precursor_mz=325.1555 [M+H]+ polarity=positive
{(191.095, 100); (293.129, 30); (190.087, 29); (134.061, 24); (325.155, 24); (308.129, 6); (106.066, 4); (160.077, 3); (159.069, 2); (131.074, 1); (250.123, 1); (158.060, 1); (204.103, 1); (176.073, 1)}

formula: C19H20N2O3
fragments: 308.129 C19H18NO3+, 293.129 C18H17N2O2+, 191.095 C11H13NO2+, 190.087 C11H12NO2+, 134.061 C8H8NO+
name: methyl 1-[(4-carbamoylphenyl)methyl]-1,2,3,4-tetrahydroquinoline-5-carboxylate
smiles: COC(=O)c1cccc2c1CCCN2Cc1ccc(C(N)=O)cc1
instrument: Bruker timsTOF Pro 2
collision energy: 20 eV
ccs: 182.6
